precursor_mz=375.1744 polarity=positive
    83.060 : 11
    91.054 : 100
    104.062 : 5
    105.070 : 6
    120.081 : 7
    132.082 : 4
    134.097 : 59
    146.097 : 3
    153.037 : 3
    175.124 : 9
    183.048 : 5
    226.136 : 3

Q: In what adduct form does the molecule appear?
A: [M+H]+
Q: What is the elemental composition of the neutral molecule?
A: C20H26N2O3S
Q: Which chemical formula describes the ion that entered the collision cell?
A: C20H27N2O3S+
Q: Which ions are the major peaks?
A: 134.097 C9H12N+; 91.054 C7H7+; 83.060 C4H7N2+
Q: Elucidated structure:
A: COc1cc(C)c(C)cc1S(=O)(=O)N1CCN(Cc2ccccc2)CC1
Q: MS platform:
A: Bruker timsTOF Pro 2
Q: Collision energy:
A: 40 eV
Q: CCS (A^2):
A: 190.3
